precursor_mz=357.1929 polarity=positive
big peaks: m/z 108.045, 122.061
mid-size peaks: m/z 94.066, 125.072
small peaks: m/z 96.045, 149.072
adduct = [M+H]+
neutral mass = 356.1848
formula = C19H24N4O3
fragments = 125.072 C6H9N2O+, 122.061 C7H8NO+, 108.045 C6H6NO+
smiles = CC(=O)NCc1cc(OC2CCN(C(=O)c3ccc(C)n3C)C2)ccn1
instrument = Bruker timsTOF Pro 2
collision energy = 60 eV
ccs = 190.5
